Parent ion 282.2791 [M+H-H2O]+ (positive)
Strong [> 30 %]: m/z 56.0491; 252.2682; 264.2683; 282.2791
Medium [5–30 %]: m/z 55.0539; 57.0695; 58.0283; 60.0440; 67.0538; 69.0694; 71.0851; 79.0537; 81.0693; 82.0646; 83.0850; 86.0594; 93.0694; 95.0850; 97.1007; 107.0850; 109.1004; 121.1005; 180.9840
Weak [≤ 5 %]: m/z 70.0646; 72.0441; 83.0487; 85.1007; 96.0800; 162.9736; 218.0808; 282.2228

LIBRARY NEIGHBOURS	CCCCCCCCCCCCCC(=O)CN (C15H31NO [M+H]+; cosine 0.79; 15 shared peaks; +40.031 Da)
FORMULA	C18H37NO2
RDBE	1
GROUPS	alcohol, primary amine, long alkyl chain
NAME	sphingosine
SMILES	CCCCCCCCCCCCCC=CC(O)C(N)CO
REPORTED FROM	Homo sapiens
INSTRUMENT	Orbitrap ID-X
COLLISION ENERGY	NCE 30%
